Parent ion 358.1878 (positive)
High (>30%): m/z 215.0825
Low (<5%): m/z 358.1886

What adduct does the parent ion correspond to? [M+H]+
Identify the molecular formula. C18H23N5O3
Name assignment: 2-{4-[1-(2-methoxyphenyl)-5-methyl-1H-pyrazole-4-carbonyl]piperazin-1-yl}acetamide
Putative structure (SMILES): COc1ccccc1-n1ncc(C(=O)N2CCN(CC(N)=O)CC2)c1C
Instrument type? Bruker timsTOF Pro 2
CE: 20 eV
CCS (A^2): 196.1
